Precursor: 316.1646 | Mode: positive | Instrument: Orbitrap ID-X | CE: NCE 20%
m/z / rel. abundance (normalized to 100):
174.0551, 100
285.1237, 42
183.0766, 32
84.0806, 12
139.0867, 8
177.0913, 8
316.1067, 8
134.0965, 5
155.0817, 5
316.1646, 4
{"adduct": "[M+H]+", "formula": "C17H21N3O3", "smiles": "c1ccc2nc(CCC(=O)N3CCCCC3C(=O)NC)oc2c1"}
